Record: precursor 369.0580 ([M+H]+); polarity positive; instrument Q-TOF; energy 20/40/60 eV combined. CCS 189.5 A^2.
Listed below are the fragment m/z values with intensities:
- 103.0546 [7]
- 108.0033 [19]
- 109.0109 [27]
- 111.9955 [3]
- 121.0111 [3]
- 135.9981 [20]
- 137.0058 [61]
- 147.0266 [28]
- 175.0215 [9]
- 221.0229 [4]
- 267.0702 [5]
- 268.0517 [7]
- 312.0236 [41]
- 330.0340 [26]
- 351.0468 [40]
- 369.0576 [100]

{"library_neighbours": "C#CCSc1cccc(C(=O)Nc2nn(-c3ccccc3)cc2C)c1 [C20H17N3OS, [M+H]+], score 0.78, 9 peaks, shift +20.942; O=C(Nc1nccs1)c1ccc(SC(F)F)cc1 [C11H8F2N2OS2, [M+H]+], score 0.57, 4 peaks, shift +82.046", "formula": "C18H13ClN4OS", "fragments": "351.0468 C18H12ClN4S+; 147.0266 C9H7S+; 137.0058 C7H5OS+", "smiles": "C#CCSc1cccc(C(=O)Nc2ccn(-c3ncccc3Cl)n2)c1"}
